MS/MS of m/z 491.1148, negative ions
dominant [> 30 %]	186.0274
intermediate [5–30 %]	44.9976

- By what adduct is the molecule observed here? [M+HCOO]-
- Which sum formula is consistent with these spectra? C22H15F5N4O
- What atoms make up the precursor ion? C23H16F5N4O3-
- Top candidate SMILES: O=C(NCc1ccc(F)cc1F)c1ccc(Cn2c(C(F)(F)F)nc3cccnc32)cc1
- Compound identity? N-[(2,4-DIFLUOROPHENYL)METHYL]-4-{[2-(TRIFLUOROMETHYL)-3H-IMIDAZO[4,5-B]PYRIDIN-3-YL]METHYL}BENZAMIDE
- Instrument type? Orbitrap ID-X
- Which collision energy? 60% (normalized)
